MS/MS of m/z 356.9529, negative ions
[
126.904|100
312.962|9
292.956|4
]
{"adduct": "[M-H]-", "formula": "C12H8FIN2O2", "fragments": "312.962 C11H7FIN2-; 292.956 C11H6IN2-; 126.904 I-", "smiles": "O=C(O)c1ccncc1Nc1ccc(I)cc1F", "instrument": "Orbitrap ID-X", "collision_energy": "30% (normalized)"}
